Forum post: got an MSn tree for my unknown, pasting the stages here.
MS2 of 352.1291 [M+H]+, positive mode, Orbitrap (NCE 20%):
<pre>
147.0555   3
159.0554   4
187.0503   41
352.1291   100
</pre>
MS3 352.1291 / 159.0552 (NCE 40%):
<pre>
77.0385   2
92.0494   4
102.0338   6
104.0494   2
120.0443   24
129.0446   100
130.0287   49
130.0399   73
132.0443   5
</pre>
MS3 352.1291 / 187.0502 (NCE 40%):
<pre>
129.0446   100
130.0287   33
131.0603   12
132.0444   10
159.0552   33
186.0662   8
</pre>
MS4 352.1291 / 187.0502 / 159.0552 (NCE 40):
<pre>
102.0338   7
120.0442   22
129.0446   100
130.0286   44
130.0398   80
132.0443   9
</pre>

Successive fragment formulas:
C19H18N3O4+, minus C10H11NO3 gives C9H7N2O+
C19H18N3O4+, minus C9H11NO2 gives C10H7N2O2+, minus CO gives C9H7N2O+
Based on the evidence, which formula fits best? C19H17N3O4. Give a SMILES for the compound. O=C(Cn1cnc2ccccc2c1=O)NC(Cc1ccccc1)C(=O)O.
